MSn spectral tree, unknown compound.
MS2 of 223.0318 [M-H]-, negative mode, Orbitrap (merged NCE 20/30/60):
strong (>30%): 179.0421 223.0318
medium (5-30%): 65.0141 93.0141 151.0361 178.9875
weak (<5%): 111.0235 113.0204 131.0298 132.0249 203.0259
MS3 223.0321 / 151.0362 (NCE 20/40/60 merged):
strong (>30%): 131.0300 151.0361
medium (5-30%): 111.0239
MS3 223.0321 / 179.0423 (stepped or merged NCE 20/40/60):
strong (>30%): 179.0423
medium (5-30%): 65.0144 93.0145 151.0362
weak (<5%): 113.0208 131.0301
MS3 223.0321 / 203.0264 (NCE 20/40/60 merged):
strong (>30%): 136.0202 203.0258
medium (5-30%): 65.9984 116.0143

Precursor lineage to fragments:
C10H5F2N2O2-, minus CO2 gives C9H5F2N2-
C10H5F2N2O2-, minus FH gives C10H4FN2O2-
1. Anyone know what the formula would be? C10H6F2N2O2
2. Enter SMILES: O=C(O)c1cn[nH]c1-c1c(F)cccc1F
